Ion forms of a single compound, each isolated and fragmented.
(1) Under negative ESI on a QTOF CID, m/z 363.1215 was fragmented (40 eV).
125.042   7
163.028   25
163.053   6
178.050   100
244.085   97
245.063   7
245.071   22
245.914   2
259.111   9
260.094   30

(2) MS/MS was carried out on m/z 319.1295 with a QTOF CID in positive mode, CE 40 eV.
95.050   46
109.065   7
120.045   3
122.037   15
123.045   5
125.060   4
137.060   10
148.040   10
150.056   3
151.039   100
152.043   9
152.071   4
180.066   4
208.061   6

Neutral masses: 318.1233 from 363.1215 as [M+HCOO]-, 318.1222 from 319.1295 as [M+H]+.
FORMULA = C16H18N2O5
FRAGMENTS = from the [M+HCOO]- precursor, 260.094 C14H14NO4-; 178.050 C9H8NO3-; 163.053 C8H7N2O2-; 163.028 C8H5NO3-
SMILES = COc1cc(C(=O)NCCc2ccco2)ccc1OCC(N)=O
